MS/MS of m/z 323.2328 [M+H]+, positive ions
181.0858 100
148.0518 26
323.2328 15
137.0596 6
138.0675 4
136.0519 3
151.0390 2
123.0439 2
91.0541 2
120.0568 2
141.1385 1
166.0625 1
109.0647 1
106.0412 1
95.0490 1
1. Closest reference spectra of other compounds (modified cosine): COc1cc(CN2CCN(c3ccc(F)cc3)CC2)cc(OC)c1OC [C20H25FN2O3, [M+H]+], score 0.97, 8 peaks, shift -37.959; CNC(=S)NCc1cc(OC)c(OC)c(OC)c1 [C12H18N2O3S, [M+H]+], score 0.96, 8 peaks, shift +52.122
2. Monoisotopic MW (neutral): 322.2256
3. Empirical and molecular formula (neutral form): C18H30N2O3
4. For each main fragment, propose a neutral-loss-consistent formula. 181.0858 C10H13O3+; 148.0518 C9H8O2+; 138.0675 C8H10O2+; 137.0596 C8H9O2+
5. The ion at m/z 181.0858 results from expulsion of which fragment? C8H18N2
6. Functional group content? methoxy; tertiary amine; benzene ring; piperazine
7. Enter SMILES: C1CN(C(C)CC)CCN1Cc1cc(OC)c(OC)c(OC)c1
8. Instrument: Orbitrap ID-X
9. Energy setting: NCE 15/20/30/60 merged
